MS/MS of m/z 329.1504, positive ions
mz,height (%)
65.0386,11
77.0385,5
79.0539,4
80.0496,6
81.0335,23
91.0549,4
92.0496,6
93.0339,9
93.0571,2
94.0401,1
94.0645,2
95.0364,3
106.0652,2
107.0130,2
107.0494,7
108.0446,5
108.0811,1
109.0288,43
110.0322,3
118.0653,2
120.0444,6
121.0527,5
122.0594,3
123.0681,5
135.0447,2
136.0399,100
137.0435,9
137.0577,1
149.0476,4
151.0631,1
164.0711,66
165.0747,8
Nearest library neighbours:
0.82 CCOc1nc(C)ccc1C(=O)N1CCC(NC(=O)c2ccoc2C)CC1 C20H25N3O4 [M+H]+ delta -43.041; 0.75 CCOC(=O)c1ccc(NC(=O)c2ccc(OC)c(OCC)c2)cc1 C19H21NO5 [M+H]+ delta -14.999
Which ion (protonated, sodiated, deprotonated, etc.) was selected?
[M+H]+
Neutral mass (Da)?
328.1423
Deduce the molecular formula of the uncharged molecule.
C18H20N2O4
Elemental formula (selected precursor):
C18H21N2O4+
Predicted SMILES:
c1c(C)ccc(OC)c1NC(=O)CNc1cccc2c1OCCO2
Which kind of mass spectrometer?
Bruker timsTOF Pro 2
Collision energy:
60 eV
CCS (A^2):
181.8
